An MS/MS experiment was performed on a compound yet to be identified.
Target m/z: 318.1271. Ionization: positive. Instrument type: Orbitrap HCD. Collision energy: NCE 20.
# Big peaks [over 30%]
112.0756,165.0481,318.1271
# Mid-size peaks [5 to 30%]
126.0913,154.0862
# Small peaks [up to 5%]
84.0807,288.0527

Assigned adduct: [M+H]+. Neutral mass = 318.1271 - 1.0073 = 317.1198 Da.
We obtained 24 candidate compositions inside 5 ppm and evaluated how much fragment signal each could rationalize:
C16H19N3O2S +0.1 ppm, 99%
C13H20FN3O3S -3.5 ppm, 99%
C9H16FN9OS +4.9 ppm, 80%
Fragment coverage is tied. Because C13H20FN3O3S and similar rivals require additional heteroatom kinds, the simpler C16H19N3O2S is chosen (+0.1 ppm; RDBE 9).
Fragment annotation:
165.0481 C8H9N2S+, loss of C8H11NO2
154.0862 C8H12NO2+, loss of C8H8N2S
126.0913 C7H12NO+, loss of C9H8N2OS
112.0756 C6H10NO+, loss of C10H10N2OS
We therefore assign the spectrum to CC(=O)N1CCC(C(=O)Nc2nc3c(C)cccc3s2)CC1, a compound of formula C16H19N3O2S.
